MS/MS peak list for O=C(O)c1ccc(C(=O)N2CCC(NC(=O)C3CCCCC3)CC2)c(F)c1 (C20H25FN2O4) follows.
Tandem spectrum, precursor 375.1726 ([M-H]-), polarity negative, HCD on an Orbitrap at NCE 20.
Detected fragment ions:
S, > 30 %:
311.177 [C19H23N2O2-]	331.183 [C19H24FN2O2-]	375.173 [C20H24FN2O4-]
W, ≤ 5 %:
121.029 [C7H5O2-]	126.093 [C7H12NO-]
